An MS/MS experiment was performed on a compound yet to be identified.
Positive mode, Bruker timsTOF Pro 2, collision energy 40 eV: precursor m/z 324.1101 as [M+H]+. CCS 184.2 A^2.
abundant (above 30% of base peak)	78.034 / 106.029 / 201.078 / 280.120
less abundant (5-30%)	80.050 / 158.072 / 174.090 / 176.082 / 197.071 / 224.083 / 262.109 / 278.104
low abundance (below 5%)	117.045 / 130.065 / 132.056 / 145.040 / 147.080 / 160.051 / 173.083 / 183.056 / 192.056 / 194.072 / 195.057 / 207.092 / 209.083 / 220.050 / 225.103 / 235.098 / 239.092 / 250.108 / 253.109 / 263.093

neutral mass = 323.1018
formula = C16H13N5O3
rdbe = 13
smiles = Cc1nc(-c2cccc(NC(=O)c3ccc(C(=O)O)nc3)c2)n[nH]1
